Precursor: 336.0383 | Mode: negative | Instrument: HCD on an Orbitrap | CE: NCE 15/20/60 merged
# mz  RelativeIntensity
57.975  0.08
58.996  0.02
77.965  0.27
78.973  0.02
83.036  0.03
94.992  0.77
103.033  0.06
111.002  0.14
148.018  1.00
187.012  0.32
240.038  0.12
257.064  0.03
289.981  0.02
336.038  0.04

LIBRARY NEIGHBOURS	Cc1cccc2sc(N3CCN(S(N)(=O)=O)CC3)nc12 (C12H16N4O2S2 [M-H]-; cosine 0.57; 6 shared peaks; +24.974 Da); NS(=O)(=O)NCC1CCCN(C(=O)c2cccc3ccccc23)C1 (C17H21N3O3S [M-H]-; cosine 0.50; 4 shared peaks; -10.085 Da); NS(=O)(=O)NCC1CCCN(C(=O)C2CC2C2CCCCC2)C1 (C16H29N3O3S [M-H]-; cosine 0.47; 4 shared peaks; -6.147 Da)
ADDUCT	[M-H]-
NEUTRAL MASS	337.0449
FORMULA	C8H15N7O2S3
FRAGMENTS	187.012 C5H7N4S2-, 148.018 C3H6N3O2S-, 77.965 NO2S-
NAME	famotidine
SMILES	NC(N)=Nc1nc(CSCCC(N)=NS(N)(=O)=O)cs1
